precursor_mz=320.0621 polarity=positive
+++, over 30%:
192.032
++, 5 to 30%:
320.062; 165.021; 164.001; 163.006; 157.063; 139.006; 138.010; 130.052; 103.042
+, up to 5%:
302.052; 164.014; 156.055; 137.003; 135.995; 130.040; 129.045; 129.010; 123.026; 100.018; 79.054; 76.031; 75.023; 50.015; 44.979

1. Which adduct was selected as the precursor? [M+H]+
2. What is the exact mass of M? 319.0546
3. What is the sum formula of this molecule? C15H14ClN3OS
4. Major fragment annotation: 192.032 C9H7ClN3+; 165.021 C8H6ClN2+; 163.006 C8H4ClN2+; 157.063 C9H7N3+; 130.052 C8H6N2+
5. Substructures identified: alcohol; benzene ring; thiophene; pyrimidine; aryl chloride
6. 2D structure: N(CCC(O)c1ccsc1)c1ncnc2ccc(Cl)cc12
7. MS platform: Orbitrap ID-X, MSn scans merged into one pseudo-MS2
8. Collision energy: NCE 20/30/40/60 merged
